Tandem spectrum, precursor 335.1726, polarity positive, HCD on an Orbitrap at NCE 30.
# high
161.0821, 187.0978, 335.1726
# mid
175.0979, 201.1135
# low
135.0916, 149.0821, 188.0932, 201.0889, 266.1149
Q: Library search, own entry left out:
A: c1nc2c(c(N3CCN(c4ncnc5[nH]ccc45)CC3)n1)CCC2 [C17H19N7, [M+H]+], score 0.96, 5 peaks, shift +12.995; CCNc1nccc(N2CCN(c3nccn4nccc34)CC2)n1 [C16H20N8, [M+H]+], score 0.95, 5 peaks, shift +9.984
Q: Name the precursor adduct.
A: [M+H]+
Q: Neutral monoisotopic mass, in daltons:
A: 334.1654
Q: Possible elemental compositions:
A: C17H18N8 (-0.4 ppm), C14H27N2O5P (-1.3 ppm), C15H27ClN2O4 (-1.8 ppm), C8H24ClFN8O3 (+2.8 ppm); 15 CHNOPSFCl formulas within 5 ppm
Q: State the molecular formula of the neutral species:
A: C17H18N8
Q: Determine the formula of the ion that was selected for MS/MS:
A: C17H19N8+
Q: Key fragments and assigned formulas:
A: 201.1135 C11H13N4+, 187.0978 C10H11N4+, 175.0979 C9H11N4+, 161.0821 C8H9N4+, 149.0821 C7H9N4+
Q: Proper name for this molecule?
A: 1-{5-methylpyrazolo[1,5-a]pyrimidin-7-yl}-4-{5H-pyrrolo[3,2-d]pyrimidin-4-yl}piperazine
Q: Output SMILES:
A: Cc1cc(N2CCN(c3ncnc4cc[nH]c34)CC2)n2nccc2n1
